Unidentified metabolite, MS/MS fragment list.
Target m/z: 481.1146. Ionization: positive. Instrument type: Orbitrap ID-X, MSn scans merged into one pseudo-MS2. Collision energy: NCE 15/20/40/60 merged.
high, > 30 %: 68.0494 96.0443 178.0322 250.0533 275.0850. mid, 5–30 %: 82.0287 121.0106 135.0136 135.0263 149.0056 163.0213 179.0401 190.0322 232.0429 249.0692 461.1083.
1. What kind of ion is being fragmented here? [M+H]+
2. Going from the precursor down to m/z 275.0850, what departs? C7H5F3N2O2
3. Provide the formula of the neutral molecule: C21H19F3N4O4S
4. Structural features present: amide; aniline nitrogen; nitro; thioether; benzene ring; trifluoromethyl
5. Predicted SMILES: Cc1cc(CSc2ccccc2C(=O)NCCNc2ccc(C(F)(F)F)cc2[N+](=O)[O-])on1
